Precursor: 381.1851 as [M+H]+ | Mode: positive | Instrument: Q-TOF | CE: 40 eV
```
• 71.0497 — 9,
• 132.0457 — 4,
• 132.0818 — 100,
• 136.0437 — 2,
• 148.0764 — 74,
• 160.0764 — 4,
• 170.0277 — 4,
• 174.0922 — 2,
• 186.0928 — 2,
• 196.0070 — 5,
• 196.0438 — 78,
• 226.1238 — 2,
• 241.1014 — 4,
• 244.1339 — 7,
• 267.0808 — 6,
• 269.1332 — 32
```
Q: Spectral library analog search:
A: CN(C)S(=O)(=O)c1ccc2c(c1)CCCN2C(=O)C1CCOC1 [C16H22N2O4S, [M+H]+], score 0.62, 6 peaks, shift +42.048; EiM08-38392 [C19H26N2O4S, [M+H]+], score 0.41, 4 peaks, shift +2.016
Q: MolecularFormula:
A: C19H28N2O4S
Q: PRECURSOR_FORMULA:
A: C19H29N2O4S+
Q: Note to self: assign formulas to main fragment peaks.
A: 269.1332 C13H21N2O2S+, 196.0438 C9H10NO2S+, 148.0764 C9H10NO+, 132.0818 C9H10N+, 71.0497 C4H7O+
Q: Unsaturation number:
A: 7
Q: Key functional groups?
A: amide; sulfonamide; benzene ring
Q: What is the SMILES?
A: CCN(CC)S(=O)(=O)c1ccc2c(c1)CCCN2C(=O)CC1CCCO1
Q: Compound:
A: N,N-diethyl-1-[2-(oxolan-2-yl)acetyl]-1,2,3,4-tetrahydroquinoline-6-sulfonamide
